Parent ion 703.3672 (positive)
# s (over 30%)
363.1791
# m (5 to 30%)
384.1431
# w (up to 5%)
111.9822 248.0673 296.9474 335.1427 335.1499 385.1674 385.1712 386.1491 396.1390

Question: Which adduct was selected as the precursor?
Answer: [2M+Na]+
Question: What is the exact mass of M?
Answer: 340.1899
Question: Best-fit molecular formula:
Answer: C19H24N4O2
Question: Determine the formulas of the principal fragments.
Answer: 363.1791 C19H24N4NaO2+
Question: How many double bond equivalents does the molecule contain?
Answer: 10
Question: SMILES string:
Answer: CCOc1ncnc2c1CN(C(C(=O)N(C)C)c1ccccc1)CC2
Question: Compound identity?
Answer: 2-{4-ethoxy-5H,6H,7H,8H-pyrido[4,3-d]pyrimidin-6-yl}-N,N-dimethyl-2-phenylacetamide
Question: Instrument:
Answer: Bruker timsTOF Pro 2
Question: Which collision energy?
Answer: stepped 20/40/60 eV
Question: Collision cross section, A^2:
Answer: 251.4
